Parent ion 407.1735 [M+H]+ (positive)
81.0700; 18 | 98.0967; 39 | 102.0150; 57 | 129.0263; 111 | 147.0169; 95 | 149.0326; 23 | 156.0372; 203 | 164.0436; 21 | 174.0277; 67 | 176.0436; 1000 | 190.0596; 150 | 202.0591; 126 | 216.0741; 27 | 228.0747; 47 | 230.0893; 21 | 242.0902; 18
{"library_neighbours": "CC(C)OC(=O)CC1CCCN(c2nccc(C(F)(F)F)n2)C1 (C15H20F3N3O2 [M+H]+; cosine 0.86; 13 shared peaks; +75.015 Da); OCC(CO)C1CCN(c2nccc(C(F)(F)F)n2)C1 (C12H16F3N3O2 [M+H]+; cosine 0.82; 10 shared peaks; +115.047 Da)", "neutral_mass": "406.1650", "formula": "C17H25F3N4O2S", "precursor_ion": "C17H26F3N4O2S+", "groups": "sulfonamide; piperidine; pyrimidine; trifluoromethyl", "smiles": "CS(=O)(=O)N1CCCCCC1C1CCN(c2nccc(C(F)(F)F)n2)CC1", "instrument": "Bruker timsTOF Pro 2", "collision_energy": "60 eV", "ccs": "184.6"}
